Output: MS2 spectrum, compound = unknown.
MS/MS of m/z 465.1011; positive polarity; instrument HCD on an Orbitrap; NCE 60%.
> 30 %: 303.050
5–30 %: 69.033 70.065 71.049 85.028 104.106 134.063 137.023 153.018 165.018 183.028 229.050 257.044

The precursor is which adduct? [M+H]+
Which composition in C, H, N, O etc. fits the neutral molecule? C21H20O12
What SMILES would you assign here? O=c1c(O)c(-c2ccc(OC3OC(CO)C(O)C(O)C3O)c(O)c2)oc2cc(O)cc(O)c12
What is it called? Spiraeoside
Which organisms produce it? Allium cepa, Filipendula ulmaria, Pseudognaphalium affine and 4 more
